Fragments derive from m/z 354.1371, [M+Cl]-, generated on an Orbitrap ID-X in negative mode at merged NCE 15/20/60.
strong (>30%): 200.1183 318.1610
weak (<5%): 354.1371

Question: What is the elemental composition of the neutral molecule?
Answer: C20H21N3O
Question: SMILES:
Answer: O=C(Cc1ccccc1)N1CCC(c2nc3ccccc3[nH]2)CC1
